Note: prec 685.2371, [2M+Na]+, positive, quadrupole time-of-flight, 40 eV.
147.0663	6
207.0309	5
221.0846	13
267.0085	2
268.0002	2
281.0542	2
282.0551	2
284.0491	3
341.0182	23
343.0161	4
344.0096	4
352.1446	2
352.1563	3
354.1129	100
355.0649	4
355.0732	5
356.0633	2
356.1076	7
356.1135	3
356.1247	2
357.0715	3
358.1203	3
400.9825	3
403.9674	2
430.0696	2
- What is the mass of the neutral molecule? 331.1242
- Determine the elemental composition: C18H21NO3S
- Elemental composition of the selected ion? C36H42N2NaO6S2+
- Molecular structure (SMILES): O=C(O)C1CCN(C(=O)CCCc2csc3ccccc23)CC1
